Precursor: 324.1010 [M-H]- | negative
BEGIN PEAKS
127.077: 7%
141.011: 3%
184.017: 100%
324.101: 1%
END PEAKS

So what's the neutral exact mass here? 325.1081
Which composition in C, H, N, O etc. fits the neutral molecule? C16H20ClNO4
Exercise: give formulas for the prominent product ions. 184.017 C8H7ClNO2-, 141.011 C7H6ClO-, 127.077 C7H11O2-
Neutral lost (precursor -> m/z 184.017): C8H12O2
Compound: 1-{[(4-chloro-3-methoxyphenyl)formamido]methyl}cyclohexane-1-carboxylic acid
Structure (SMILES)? COc1cc(C(=O)NCC2(C(=O)O)CCCCC2)ccc1Cl
Instrument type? Bruker timsTOF Pro 2
CE: 40 eV
Collision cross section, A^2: 177.8
